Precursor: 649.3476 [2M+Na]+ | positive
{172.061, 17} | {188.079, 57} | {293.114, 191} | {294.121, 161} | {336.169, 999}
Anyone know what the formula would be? C18H23N3O2
Compound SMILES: CC(C)Oc1ccccc1CNC(=O)c1cc(C2CC2)n(C)n1
Instrument: Bruker timsTOF Pro 2
Which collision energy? 60 eV
CCS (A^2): 267.6
